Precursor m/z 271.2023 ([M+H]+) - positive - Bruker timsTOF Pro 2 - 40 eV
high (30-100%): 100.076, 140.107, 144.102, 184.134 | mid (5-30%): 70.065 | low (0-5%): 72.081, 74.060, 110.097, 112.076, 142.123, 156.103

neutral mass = 270.1943
neutral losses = C4H9NO (morpholine) to 184.134
diagnostic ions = 100.076 = methylene-morpholinium
formula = C14H26N2O3
name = 1-(morpholin-4-yl)-3-{5-oxa-8-azaspiro[3.5]nonan-8-yl}propan-2-ol
smiles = OC(CN1CCOCC1)CN1CCOC2(CCC2)C1
